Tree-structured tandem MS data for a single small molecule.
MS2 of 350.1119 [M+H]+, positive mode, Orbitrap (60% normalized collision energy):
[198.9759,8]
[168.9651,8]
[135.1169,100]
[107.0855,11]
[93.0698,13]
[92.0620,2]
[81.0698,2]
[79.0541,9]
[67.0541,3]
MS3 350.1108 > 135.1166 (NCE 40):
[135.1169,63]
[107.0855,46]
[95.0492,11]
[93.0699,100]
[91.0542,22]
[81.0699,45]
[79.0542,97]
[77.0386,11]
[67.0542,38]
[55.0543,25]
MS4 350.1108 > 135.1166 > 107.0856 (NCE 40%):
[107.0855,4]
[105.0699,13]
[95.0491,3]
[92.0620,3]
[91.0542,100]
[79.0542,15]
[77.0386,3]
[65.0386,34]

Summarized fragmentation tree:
C18H25BrNO+ -(C8H10BrNO)-> C10H15+ -(C2H4)-> C8H11+
FORMULA: C18H24BrNO
NAME: ABMA
SMILES: COc1ccc(Br)cc1CNC12CC3CC(CC(C3)C1)C2
